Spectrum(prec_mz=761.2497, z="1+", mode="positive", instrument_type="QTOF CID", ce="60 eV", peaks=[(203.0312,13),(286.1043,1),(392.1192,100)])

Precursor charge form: [2M+Na]+
From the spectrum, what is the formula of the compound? C17H18F3N3O3
What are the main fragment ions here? 392.1192 C17H18F3N3NaO3+
Q: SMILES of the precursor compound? Cc1nc(C2(NC(=O)c3ccc(OCC(F)(F)F)cc3)CCCC2)no1
